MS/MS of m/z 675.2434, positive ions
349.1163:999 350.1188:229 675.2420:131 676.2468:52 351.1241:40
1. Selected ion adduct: [2M+Na]+
2. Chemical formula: C18H18N2O4
3. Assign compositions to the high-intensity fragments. 349.1163 C18H18N2NaO4+
4. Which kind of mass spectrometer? Bruker timsTOF Pro 2
5. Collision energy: 20 eV
6. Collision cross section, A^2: 264.6
